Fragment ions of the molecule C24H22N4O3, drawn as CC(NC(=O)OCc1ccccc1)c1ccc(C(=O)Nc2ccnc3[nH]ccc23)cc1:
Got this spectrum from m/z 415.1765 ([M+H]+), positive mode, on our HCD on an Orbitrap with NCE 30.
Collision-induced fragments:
strong (>30%): 91.0541
medium (5-30%): 135.0552 192.0654 225.1022 264.1128 354.1597 371.1862 415.1762
weak (<5%): 136.0757 148.0755
